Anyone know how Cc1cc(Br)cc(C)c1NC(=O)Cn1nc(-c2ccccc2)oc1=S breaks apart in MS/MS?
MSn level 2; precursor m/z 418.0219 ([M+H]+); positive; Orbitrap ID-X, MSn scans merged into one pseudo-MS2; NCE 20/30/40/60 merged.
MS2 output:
# tall (over 30%)
77.039 [C6H5+]	95.049	103.054 [C8H7+]	105.033	159.055
# medium (5 to 30%)
51.023	103.042	145.040	150.037	151.045	160.076 [C10H10NO+]	219.022 [C10H7N2O2S+]	340.044	418.022 [C18H17BrN3O2S+]
# short (up to 5%)
147.055	193.043 [C9H9N2OS+]
